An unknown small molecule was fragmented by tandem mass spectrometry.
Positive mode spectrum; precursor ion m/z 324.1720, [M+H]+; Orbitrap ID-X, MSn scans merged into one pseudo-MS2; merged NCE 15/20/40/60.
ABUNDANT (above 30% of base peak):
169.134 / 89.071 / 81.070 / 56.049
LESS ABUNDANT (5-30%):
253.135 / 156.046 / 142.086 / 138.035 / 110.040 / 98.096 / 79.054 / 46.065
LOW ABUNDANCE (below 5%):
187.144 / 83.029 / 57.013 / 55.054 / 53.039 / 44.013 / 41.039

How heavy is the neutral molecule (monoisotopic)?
323.1645
Determine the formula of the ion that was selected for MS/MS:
C16H23FN3O3+
Peak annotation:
169.134 C9H17N2O+; 89.071 C3H9N2O+; 81.070 C6H9+
Identify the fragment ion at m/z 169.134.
C9H17N2O+
Precursor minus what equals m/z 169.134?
C7H6FNO2
Formula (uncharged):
C16H22FN3O3
RDB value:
7
Functional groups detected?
urea, carbamate, benzene ring, aryl fluoride
Top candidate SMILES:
CCNC(=O)NC1CCCC(OC(=O)Nc2ccc(F)cc2)C1
